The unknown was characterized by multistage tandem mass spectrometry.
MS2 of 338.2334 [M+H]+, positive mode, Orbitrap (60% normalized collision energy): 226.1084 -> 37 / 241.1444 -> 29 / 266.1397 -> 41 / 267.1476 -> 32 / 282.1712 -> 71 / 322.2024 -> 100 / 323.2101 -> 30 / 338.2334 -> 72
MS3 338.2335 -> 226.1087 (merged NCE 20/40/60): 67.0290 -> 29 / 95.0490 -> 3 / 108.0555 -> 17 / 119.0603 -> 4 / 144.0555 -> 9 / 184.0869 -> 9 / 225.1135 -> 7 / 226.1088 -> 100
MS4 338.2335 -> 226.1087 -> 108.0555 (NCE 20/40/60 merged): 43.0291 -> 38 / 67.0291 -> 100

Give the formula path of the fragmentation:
C20H28N5+ -(C8H16)-> C12H12N5+
Q: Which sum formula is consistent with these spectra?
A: C20H27N5
Q: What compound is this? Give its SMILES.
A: CCCCNc1cc(C)nc2nc(-c3ccc(C(C)(C)C)cc3)nn12
Q: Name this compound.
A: N-butyl-2-(4-tert-butylphenyl)-5-methyl-[1,2,4]triazolo[1,5-a]pyrimidin-7-amine
